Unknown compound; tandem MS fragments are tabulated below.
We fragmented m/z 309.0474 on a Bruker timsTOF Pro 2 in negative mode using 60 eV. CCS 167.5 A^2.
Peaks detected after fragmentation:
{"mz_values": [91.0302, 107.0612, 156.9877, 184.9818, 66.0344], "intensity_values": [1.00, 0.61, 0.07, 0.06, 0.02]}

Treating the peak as [M-H]- leaves a neutral of 309.0474 + 1.0073 = 310.0547 Da.
Formula: C14H15ClN2O2S, +1.3 ppm, RDBE 8 (one of 82 candidates at 10 ppm).
With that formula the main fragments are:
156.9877 C7H6ClS-, loss of C7H8N2O2
107.0612 C6H7N2-, loss of C8H7ClO2S
91.0302 C5H3N2-, loss of C9H11ClO2S
Which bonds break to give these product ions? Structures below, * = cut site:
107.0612 *Nc1cccc(C)n1
91.0302 *Nc1cccc(*)n1
Final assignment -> 4-chloro-2,5-dimethyl-N-(6-methylpyridin-2-yl)benzene-1-sulfonamide, C14H15ClN2O2S, Cc1cccc(NS(=O)(=O)c2cc(C)c(Cl)cc2C)n1
Isomeric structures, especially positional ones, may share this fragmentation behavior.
